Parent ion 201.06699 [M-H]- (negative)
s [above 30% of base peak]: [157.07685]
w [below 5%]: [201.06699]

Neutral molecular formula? C11H10N2O2. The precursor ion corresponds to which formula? C11H9N2O2-. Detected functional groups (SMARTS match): carboxylic acid; benzene ring. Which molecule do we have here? 3,4-dimethylcinnoline-6-carboxylic acid. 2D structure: Cc1nnc2ccc(C(=O)O)cc2c1C. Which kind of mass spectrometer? Orbitrap ID-X. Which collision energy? NCE 30.
